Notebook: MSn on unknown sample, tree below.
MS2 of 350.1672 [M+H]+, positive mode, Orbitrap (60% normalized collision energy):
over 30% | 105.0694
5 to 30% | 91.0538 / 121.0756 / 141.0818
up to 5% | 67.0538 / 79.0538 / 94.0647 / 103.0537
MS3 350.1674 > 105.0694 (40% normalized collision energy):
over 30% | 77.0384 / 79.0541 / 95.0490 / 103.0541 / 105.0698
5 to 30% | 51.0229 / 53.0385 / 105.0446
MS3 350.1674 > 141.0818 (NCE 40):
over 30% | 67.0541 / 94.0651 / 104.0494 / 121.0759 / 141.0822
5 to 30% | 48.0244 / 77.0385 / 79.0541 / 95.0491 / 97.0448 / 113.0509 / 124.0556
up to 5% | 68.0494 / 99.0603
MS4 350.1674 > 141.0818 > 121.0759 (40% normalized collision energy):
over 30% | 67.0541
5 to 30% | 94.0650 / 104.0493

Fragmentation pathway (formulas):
C18H22F2N3O2+ -(C10H13F2N3O2)-> C8H9+
C18H22F2N3O2+ -(C11H12FNO2)-> C7H10FN2+ -(FH)-> C7H9N2+
Formula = C18H21F2N3O2
Smiles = O=C(CCc1ccccc1)NCc1nc(C2CCC(F)(F)CC2)no1
